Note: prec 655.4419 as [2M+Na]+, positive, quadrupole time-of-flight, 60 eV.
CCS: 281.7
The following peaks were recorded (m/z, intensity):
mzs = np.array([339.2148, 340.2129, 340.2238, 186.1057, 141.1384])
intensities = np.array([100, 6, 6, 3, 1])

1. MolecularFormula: C18H28N4O
2. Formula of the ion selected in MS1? C36H56N8NaO2+
3. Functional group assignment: amide; tertiary amine; pyridine; piperazine; pyrrolidine
4. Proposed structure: CC(C)C1CN(C)CCN1C(=O)c1cc(N2CCCC2)ccn1
5. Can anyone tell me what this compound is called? 4-methyl-2-(propan-2-yl)-1-[4-(pyrrolidin-1-yl)pyridine-2-carbonyl]piperazine
